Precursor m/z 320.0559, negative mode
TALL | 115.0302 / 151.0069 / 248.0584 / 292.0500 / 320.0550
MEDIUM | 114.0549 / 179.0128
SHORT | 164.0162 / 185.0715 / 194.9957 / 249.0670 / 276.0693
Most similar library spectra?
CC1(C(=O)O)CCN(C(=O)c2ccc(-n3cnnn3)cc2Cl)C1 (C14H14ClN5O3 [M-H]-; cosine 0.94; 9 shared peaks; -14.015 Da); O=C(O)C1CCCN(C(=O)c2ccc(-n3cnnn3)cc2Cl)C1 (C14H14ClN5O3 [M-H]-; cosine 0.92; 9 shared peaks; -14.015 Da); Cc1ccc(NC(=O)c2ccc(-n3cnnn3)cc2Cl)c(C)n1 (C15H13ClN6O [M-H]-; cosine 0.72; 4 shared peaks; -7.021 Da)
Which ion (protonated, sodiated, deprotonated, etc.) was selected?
[M-H]-
Based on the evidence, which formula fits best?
C13H12ClN5O3
Parent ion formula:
C13H11ClN5O3-
Product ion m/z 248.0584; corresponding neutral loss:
ClH5O2
Structure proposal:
O=C(O)C1CCN(C(=O)c2ccc(-n3cnnn3)cc2Cl)C1
Any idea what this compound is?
1-[2-chloro-4-(1H-1,2,3,4-tetrazol-1-yl)benzoyl]pyrrolidine-3-carboxylic acid
Instrument:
Bruker timsTOF Pro 2
Which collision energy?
20 eV
Collision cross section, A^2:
174.9
